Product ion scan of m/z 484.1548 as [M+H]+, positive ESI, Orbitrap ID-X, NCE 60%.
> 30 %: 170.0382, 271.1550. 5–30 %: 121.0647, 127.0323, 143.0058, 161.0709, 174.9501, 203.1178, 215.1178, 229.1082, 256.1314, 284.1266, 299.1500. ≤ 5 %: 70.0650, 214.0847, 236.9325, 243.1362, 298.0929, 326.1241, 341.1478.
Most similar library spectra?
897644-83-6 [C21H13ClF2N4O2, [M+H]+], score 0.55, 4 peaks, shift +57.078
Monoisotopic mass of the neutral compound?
483.1473
Neutral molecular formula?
C24H23ClFN5O3
Give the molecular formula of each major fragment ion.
326.1241 C16H16N5O3+, 143.0058 C7H5ClF+, 121.0647 C8H9O+, 70.0650 C4H8N+
What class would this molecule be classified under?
Organic nitrogen compounds > Organonitrogen compounds > Amines
Q: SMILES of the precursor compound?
COc1cccc(N2CC(C)Cn3c2nc2c3c(=O)n(Cc3c(F)cccc3Cl)c(=O)n2C)c1
